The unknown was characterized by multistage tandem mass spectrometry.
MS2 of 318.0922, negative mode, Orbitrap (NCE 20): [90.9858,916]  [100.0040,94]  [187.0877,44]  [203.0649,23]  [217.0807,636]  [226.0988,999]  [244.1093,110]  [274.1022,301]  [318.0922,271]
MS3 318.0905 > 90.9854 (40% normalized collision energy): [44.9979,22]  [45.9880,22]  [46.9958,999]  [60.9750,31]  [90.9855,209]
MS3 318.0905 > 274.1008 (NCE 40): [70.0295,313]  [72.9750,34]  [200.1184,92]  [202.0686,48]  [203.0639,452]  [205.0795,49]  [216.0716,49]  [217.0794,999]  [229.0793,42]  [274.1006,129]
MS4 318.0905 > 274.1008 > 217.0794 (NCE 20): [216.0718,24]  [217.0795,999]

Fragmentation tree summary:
C15H16N3O3S- -(CO2)-> C14H16N3OS- -(C2H3NO)-> C12H13N2S-
- Which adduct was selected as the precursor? [M-H]-
- What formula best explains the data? C15H17N3O3S
- Enter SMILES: N#Cc1cc2c(nc1SCC(=O)NCC(=O)O)CCCCC2
